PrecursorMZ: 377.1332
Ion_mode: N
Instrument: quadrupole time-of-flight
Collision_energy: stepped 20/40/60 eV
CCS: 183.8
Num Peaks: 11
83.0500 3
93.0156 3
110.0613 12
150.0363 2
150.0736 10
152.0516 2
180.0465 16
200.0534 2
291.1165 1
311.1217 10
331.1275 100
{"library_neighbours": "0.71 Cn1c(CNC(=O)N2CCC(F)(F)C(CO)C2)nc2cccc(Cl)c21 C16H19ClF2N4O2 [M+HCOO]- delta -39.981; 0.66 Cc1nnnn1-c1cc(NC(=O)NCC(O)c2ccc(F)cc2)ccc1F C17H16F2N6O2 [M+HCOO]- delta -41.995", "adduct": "[M+HCOO]-", "neutral_mass": "332.1348", "formula": "C15H19F3N2O3", "fragments": "331.1275 C15H18F3N2O3-; 311.1217 C15H17F2N2O3-; 180.0465 C9H7FNO2-; 150.0736 C6H10F2NO-; 110.0613 C6H8NO-", "rdbe": "6", "groups": "alcohol, urea, benzene ring, morpholine, aryl fluoride", "smiles": "CC1(C(F)F)CN(C(=O)NCc2ccc(CO)c(F)c2)CCO1", "name": "2-(difluoromethyl)-N-{[3-fluoro-4-(hydroxymethyl)phenyl]methyl}-2-methylmorpholine-4-carboxamide"}
